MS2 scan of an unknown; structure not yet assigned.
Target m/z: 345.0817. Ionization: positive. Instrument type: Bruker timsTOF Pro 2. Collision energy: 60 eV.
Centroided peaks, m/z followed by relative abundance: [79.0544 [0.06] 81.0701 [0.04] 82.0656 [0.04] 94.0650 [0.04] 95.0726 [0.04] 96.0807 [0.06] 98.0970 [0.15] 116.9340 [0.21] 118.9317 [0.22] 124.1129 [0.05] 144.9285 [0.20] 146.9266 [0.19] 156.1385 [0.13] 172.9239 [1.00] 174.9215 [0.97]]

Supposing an [M+H]+ ion, M works out to 345.0817 - 1.0073 = 344.0744 Da.
Elemental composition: C14H21BrN2O3, +2.5 ppm, RDBE 5.
Fragment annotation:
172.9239 C5H2BrO2+, loss of C9H20N2O
156.1385 C9H18NO+, loss of C5H4BrNO2
144.9285 C4H2BrO+, loss of C10H20N2O2
116.9340 C3H2Br+, loss of C11H20N2O3
98.0970 C6H12N+, loss of C8H10BrNO3
The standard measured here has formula C14H21BrN2O3 and structure COCCN1CCC(CNC(=O)c2coc(Br)c2)CC1.
